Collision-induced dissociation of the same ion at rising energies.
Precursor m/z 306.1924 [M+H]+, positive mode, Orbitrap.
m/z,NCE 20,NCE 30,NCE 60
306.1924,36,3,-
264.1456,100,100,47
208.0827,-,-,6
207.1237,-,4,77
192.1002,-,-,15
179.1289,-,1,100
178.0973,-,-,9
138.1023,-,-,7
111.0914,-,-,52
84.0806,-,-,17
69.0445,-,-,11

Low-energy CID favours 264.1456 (C12H18N5O2+), whereas high-energy CID favours 179.1289 (C9H15N4+).
Q: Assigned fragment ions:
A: 264.1456 C12H18N5O2+; 192.1002 C9H12N4O+; 179.1289 C9H15N4+; 84.0806 C5H10N+
Q: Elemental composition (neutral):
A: C15H23N5O2
Q: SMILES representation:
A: CC(C)n1c(N2CCCCC2)nc2c1c(=O)n(C)c(=O)n2C
Q: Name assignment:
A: 7-isopropyl-1,3-dimethyl-8-(1-piperidinyl)-3,7-dihydro-1H-purine-2,6-dione
